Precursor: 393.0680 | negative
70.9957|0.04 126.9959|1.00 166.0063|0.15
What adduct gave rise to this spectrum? [M-H]-
If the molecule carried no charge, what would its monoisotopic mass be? 394.0754
Formula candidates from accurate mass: C18H19ClN2O4S (-0.3 ppm), C10H21Cl2FN6O3S (-1.1 ppm), C10H20FN2O11P (-9.1 ppm), C10H13F2N8O5P (+9.7 ppm); 211 CHNOPSFCl formulas within 10 ppm
Empirical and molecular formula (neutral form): C18H19ClN2O4S
Neutral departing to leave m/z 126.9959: C12H14N2O3S
Which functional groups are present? carboxylic acid, amide, benzene ring, pyrrolidine, thiazole, aryl chloride
What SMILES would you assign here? Cc1nc(COc2ccc(Cl)cc2)sc1C(=O)N1CCC(C)(C(=O)O)C1
MS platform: Bruker timsTOF Pro 2
CE: 40 eV
CCS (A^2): 206.1
